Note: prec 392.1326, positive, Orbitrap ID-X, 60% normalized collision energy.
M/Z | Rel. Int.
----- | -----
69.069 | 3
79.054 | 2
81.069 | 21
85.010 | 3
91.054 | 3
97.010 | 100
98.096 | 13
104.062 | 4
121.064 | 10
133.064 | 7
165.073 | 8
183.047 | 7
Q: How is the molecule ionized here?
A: [M+H]+
Q: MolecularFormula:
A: C20H25NO3S2
Q: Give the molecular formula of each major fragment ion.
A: 183.047 C9H11O2S+, 165.073 C10H13S+, 133.064 C9H9O+, 121.064 C8H9O+, 104.062 C8H8+, 98.096 C6H12N+, 97.010 C5H5S+, 81.069 C6H9+
Q: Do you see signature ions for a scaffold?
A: 91.054 = benzyl/tropylium
Q: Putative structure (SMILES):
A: CS(=O)(=O)c1ccc(CCC(=O)NCC2(c3cccs3)CCCC2)cc1
